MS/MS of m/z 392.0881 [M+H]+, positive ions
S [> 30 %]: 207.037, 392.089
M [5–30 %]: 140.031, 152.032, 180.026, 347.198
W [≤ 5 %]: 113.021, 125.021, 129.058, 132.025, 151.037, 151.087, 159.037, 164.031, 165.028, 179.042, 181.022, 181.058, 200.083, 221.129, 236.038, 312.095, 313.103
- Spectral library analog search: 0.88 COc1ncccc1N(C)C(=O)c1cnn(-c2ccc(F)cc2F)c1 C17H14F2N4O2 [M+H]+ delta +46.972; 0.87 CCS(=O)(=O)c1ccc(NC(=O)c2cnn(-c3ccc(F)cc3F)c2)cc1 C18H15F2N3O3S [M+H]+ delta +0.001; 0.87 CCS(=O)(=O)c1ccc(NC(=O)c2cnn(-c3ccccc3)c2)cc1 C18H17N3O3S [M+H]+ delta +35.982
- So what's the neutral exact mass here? 391.0802
- From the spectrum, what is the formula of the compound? C18H15F2N3O3S
- Structure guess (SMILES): Cc1cc(S(C)(=O)=O)ccc1NC(=O)c1cnn(-c2ccc(F)cc2F)c1
- Molecule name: 1-(2,4-difluorophenyl)-N-(4-methanesulfonyl-2-methylphenyl)-1H-pyrazole-4-carboxamide
- MS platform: Bruker timsTOF Pro 2
- Which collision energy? 20/40/60 eV combined
- CCS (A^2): 199.8
